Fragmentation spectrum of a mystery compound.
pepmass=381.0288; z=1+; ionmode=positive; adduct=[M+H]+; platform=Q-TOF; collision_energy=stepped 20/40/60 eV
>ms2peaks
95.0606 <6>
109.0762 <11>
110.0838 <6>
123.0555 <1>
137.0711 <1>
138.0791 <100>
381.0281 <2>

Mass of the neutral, [M+H]+ basis: 381.0288 - 1.0073 = 380.0215 Da
Accurate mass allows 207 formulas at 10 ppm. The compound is C14H12ClF3N2O3S (+1.6 ppm, 8 rings plus double bonds).
Annotated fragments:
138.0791 C7H10N2O+, loss of C7H3ClF3O2S
110.0838 C6H10N2+, loss of C8H3ClF3O3S
109.0762 C6H9N2+, loss of C8H4ClF3O3S
95.0606 C5H7N2+, loss of C9H6ClF3O3S
These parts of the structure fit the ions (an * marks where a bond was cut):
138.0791 *Nc1c(C)ccn(C)c1=O
The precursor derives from 2-chloro-N-(1,4-dimethyl-2-oxo-1,2-dihydropyridin-3-yl)-5-(trifluoromethyl)benzene-1-sulfonamide (C14H12ClF3N2O3S), SMILES O=S(=O)(Nc1c(C)ccn(C)c1=O)c1cc(C(F)(F)F)ccc1Cl.
